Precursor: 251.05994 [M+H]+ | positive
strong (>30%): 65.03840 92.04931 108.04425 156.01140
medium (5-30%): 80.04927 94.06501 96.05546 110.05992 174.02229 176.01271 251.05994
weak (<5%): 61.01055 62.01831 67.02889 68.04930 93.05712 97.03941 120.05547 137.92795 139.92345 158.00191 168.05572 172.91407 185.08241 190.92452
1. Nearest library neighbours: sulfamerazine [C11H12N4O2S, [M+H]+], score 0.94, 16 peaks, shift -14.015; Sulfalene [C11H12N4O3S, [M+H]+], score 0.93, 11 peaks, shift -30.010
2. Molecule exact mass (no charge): 250.0524
3. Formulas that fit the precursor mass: C10H10N4O2S (+0.9 ppm), C18H6N2 (-1.7 ppm), C6H13ClF2N2O4 (-2.1 ppm), C9H12ClFN2O3 (+2.5 ppm); 13 CHNOPSFCl formulas within 5 ppm
4. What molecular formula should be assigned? C10H10N4O2S
5. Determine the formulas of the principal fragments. 156.01140 C6H6NO2S+, 96.05546 C4H6N3+, 94.06501 C6H8N+, 92.04931 C6H6N+
6. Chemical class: Benzenoids > Benzene and substituted derivatives > Benzenesulfonamides
7. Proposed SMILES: Nc1ccc(S(=O)(=O)Nc2ncccn2)cc1
8. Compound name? sulfadiazine
9. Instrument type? Orbitrap ID-X
10. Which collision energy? NCE 20/30/60 merged
